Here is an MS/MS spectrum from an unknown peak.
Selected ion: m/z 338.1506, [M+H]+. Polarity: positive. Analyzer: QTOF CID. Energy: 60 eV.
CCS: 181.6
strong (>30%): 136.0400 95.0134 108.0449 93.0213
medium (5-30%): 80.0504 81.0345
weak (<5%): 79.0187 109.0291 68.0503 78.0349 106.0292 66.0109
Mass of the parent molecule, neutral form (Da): 337.1426. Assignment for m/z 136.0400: C7H6NO2+. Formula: C19H19N3O3. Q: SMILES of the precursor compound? COc1ccc(C(=O)N2CCCCC2c2nc3ccccc3o2)cn1.
